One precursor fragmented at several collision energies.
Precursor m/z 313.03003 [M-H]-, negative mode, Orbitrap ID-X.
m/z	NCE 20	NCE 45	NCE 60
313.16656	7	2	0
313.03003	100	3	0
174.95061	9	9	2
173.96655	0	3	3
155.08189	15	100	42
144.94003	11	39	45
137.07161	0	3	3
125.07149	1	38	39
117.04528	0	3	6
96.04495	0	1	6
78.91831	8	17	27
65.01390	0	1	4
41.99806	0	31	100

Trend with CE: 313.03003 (C11H14BrN4O2-) dominant early, 41.99806 (CNO-) dominant late.
1. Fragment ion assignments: 155.08189 C7H11N2O2-; 144.94003 C3H2BrN2-; 125.07149 C6H9N2O-; 78.91831 Br-; 41.99806 CNO-
2. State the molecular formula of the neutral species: C11H15BrN4O2
3. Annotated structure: O=C(NCc1[nH]ncc1Br)C12CNCC1COC2
